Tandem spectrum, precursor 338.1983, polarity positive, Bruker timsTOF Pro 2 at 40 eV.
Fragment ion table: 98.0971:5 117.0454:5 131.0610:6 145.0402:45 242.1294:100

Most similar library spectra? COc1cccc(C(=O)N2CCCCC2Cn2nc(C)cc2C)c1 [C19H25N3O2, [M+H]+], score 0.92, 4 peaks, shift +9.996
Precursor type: [M+H]+
Exact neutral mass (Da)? 337.1903
What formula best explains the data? C19H23N5O
Precursor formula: C19H24N5O+
Top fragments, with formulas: 242.1294 C14H16N3O+, 145.0402 C8H5N2O+, 131.0610 C8H7N2+, 117.0454 C7H5N2+, 98.0971 C6H12N+
Write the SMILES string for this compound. Cc1cc(C)n(CC2CCCCN2C(=O)c2ccc3[nH]cnc3c2)n1
